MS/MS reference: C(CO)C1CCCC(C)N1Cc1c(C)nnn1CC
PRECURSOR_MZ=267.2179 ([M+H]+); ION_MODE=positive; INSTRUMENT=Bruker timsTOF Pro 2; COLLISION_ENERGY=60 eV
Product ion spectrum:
mass: [96.056,112.113,84.057,124.088,81.071,84.082,79.055,70.066,98.097,124.112]
intensity: [100,85,11,9,5,4,4,3,3,2]
